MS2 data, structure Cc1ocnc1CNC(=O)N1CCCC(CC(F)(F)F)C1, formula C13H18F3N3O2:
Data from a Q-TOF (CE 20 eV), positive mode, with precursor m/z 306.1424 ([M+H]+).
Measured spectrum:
96.045 Th, 50; 139.051 Th, 48 = C6H7N2O2+; 151.074 Th, 4 = C7H10F3+; 168.100 Th, 100 = C7H13F3N+; 174.073 Th, 4; 194.080 Th, 52 = C8H11F3NO+; 211.106 Th, 91 = C8H14F3N2O+; 263.137 Th, 5; 306.143 Th, 57 = C13H19F3N3O2+
